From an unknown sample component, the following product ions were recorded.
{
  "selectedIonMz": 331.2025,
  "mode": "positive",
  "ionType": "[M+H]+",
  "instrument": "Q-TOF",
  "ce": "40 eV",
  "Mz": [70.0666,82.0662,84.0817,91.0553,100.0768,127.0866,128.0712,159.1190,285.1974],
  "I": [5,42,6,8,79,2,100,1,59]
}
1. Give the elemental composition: C19H26N2O3
2. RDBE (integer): 8
3. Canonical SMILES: C(NC(=O)CN1CCCC1C(=O)O)C1(c2ccccc2)CCCC1
